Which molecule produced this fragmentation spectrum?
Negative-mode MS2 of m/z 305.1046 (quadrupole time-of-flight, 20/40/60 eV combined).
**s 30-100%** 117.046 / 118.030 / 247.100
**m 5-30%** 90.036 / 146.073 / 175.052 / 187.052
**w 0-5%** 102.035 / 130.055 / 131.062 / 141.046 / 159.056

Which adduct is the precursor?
[M-H]-
Top-ranked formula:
C17H14N4O2
SMILES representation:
N#Cc1ccc(OCC(=O)NCc2nc3ccccc3[nH]2)cc1
